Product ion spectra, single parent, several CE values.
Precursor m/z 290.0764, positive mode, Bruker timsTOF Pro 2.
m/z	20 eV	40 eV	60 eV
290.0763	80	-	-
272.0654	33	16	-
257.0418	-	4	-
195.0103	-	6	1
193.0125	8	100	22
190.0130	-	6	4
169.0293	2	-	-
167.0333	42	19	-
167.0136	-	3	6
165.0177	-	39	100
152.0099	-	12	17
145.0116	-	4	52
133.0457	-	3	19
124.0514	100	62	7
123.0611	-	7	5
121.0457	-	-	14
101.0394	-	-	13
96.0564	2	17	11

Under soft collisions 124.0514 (C5H6N3O+) leads; under hard collisions 165.0177 (C9H6FS+) leads.
PRECURSOR_TYPE: [M+H]+
What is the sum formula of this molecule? C14H12FN3OS
Which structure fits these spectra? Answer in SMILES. N(C(=O)c1sc2cccc(F)c2c1C)c1ccn(C)n1
